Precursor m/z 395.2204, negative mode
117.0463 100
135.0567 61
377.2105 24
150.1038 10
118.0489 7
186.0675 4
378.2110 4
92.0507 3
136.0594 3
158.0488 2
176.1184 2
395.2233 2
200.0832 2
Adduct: [M-H]-
Candidate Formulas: C21H28N6O2 (+0.8 ppm), C16H29ClN10 (+2.9 ppm), C21H30F6 (+6.3 ppm), C14H33N6O5P (+6.7 ppm), C18H32N6O2S (-7.7 ppm); 56 CHNOPSFCl formulas within 10 ppm
Formula: C21H28N6O2
Groups: amide; tertiary amine; benzene ring; piperazine; pyrimidine
Smiles: Cc1cc(N2CCN(CC(=O)Nc3ccccc3C(N)=O)CC2)nc(C(C)C)n1
Name: 2-(2-{4-[6-methyl-2-(propan-2-yl)pyrimidin-4-yl]piperazin-1-yl}acetamido)benzamide
Instrument: Bruker timsTOF Pro 2
Collision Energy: 40 eV
Ccs: 212.8
